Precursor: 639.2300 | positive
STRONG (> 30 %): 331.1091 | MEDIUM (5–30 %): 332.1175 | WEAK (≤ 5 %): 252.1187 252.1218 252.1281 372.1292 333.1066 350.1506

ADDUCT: [2M+Na]+
FORMULA: C15H20N2O3S
PRECURSOR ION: C30H40N4NaO6S2+
INSTRUMENT: Bruker timsTOF Pro 2
COLLISION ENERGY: stepped 20/40/60 eV
CCS: 235.1
